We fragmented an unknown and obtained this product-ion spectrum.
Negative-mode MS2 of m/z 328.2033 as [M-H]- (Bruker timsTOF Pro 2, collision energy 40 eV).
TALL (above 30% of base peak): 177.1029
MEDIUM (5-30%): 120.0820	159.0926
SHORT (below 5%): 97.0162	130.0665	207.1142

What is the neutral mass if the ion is [M-H]-? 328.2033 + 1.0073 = 329.2106 Da.
Mass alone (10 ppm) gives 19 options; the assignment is C19H27N3O2, error +0.8 ppm, RDBE 8.
Breaking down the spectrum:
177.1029 C10H13N2O-, loss of C9H13NO
159.0926 C10H11N2-, loss of C9H15NO2
120.0820 C8H10N-, loss of C11H16N2O2
Fragments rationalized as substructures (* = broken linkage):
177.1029 *NCC(=O)Nc1ccccc1CC
120.0820 *Nc1ccccc1CC
Everything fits N-{[(2-ethylphenyl)carbamoyl]methyl}-2-{octahydrocyclopenta[b]pyrrol-1-yl}acetamide, C19H27N3O2, SMILES CCc1ccccc1NC(=O)CNC(=O)CN1CCC2CCCC21.
